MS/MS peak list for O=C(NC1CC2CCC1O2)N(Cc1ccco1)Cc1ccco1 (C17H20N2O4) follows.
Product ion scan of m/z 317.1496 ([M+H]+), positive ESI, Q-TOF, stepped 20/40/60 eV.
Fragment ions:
81.035/100.0 "C5H5O+"
110.061/35.9 "C6H8NO+"
194.119/7.7
317.150/34.3 "C17H21N2O4+"
Collision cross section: 170.6
